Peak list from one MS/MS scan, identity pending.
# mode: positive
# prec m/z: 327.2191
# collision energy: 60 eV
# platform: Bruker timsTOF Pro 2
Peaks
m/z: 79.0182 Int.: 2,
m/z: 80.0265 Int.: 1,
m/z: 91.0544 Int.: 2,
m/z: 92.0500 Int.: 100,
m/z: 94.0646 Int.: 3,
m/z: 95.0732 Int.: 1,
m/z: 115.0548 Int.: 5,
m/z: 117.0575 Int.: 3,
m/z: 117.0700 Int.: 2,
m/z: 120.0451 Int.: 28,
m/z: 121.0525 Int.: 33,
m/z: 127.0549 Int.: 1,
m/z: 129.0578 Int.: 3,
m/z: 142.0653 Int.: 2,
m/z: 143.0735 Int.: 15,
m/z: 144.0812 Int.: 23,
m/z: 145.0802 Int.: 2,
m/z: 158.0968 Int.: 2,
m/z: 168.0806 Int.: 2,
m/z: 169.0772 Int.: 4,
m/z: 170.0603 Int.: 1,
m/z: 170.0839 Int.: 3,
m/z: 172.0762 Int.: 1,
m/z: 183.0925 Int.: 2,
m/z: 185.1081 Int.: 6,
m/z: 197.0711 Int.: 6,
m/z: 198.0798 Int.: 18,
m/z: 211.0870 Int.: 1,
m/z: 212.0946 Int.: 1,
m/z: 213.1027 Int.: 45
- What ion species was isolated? [M+H]+
- Neutral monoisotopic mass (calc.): 326.2107
- Annotated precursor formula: C19H27N4O+
- List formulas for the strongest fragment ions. 213.1027 C13H13N2O+, 198.0798 C12H10N2O+, 185.1081 C12H13N2+, 120.0451 C7H6NO+, 92.0500 C6H6N+
- Formula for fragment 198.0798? C12H10N2O+
- Which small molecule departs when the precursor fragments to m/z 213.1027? C6H14N2
- Write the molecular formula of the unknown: C19H26N4O
- How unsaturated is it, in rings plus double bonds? 9
- Which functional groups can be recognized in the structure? amide; primary amine; pyridine
- 2D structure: Cc1cc(C(=O)N(C)C(CN)C2CC2)c(C)n1Cc1ccncc1
